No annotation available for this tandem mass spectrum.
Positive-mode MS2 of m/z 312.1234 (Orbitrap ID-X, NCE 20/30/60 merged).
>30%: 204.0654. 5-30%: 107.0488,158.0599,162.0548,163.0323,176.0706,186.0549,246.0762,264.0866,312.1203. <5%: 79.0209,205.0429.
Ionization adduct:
[M+H]+
Molecular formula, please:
C18H17NO4
Predicted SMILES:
CC(=O)Oc1ccc(N2C(=O)C3C4C=CC(C4)C3C2=O)c(C)c1
Compound:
4-(1,3-dioxo-1,3,3a,4,7,7a-hexahydro-2H-4,7-methanoisoindol-2-yl)-3-methylphenyl acetate
